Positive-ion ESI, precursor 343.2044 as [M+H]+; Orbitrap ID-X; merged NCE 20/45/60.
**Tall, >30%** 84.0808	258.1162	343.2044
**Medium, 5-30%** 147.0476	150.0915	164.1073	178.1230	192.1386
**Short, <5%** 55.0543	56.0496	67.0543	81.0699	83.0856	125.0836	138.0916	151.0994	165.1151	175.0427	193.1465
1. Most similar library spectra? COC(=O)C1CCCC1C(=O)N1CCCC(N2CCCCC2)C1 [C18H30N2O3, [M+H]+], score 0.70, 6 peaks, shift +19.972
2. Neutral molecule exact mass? 342.1977
3. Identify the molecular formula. C17H30N2O3S
4. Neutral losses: C5H11N (piperidine) to 258.1162
5. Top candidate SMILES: O=C(CC1CCCS(=O)(=O)C1)N1CCCC1CN1CCCCC1
